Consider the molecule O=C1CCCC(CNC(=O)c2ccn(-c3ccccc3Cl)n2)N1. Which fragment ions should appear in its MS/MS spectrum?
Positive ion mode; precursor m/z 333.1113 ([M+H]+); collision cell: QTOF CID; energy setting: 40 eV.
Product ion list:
strong (>30%): 205.0170
medium (5-30%): 112.0768 142.0537 297.0899 315.1016
weak (<5%): 84.0816 204.0331 223.0276
